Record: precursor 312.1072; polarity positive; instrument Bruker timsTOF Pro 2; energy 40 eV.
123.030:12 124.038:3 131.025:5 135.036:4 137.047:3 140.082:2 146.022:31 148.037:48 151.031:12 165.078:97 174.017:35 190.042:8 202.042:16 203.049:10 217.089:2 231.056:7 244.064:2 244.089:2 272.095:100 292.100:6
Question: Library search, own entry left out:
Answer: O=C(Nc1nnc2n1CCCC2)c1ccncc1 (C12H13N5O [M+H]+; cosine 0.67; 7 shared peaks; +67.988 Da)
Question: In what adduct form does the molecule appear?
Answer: [M+H]+
Question: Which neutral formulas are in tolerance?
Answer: C13H12F3N5O (+1.7 ppm), C10H13F4N5O2 (-2.0 ppm), C12H17ClF3N3O (-4.2 ppm); 42 CHNOPSFCl formulas within 10 ppm
Question: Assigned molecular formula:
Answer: C13H12F3N5O
Question: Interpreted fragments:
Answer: 272.095 C13H11FN5O+, 174.017 C7H3F3NO+, 165.078 C7H9N4O+, 148.037 C6H5F3N+, 146.022 C6H3F3N+
Question: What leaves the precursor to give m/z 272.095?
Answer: F2H2
Question: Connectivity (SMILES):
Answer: O=C(Nc1nnc2n1CCCC2)c1ccncc1C(F)(F)F
